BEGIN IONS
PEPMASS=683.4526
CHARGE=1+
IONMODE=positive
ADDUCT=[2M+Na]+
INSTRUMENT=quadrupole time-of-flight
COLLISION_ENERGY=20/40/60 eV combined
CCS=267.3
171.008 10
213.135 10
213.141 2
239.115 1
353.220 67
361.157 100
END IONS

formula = C20H30N2O2
smiles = CC1CCCN(C(=O)NCC2(c3ccccc3)CCOCC2)CC1
name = 4-methyl-N-[(4-phenyloxan-4-yl)methyl]azepane-1-carboxamide
